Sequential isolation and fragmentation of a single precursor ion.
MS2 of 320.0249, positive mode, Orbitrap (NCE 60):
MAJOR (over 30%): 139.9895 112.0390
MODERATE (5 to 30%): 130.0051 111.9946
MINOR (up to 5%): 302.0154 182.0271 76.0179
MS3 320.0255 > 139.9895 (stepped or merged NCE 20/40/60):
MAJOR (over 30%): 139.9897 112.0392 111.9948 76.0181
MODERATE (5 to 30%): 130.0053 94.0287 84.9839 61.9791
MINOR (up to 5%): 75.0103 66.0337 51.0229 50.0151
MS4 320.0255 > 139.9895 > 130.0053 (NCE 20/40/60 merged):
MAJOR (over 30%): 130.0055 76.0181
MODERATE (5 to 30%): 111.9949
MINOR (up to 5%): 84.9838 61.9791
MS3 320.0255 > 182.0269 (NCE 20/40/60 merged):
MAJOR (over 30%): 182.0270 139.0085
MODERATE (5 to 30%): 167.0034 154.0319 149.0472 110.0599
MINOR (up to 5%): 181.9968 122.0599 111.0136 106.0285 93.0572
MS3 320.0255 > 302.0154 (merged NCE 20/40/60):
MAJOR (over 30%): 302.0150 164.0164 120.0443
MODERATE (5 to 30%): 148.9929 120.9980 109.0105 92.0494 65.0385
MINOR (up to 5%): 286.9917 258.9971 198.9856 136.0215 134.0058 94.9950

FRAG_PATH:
C14H11ClN3O2S+ -(C8H8N2OS)-> C6H3ClNO+
C14H11ClN3O2S+ -(H2O)-> C14H9ClN3OS+
{"adduct": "[M+H]+", "formula": "C14H10ClN3O2S", "smiles": "COc1ccc2nc(NC(=O)c3cccnc3Cl)sc2c1"}
